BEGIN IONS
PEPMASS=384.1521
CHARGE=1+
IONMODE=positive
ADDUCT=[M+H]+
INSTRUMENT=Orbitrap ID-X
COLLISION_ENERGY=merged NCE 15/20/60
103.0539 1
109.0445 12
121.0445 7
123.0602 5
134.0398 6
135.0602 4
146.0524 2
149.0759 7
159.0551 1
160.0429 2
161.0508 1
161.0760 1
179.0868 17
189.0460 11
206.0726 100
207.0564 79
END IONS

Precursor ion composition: C21H20F2N3O2+. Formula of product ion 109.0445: C7H6F+. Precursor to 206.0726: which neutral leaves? C11H11FO. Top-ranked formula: C21H19F2N3O2. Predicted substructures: amide, benzene ring, pyrazole, aryl fluoride. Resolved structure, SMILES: O=C(NC1(c2ccc(F)cc2)CCOCC1)c1ccn(-c2ccccc2F)n1.
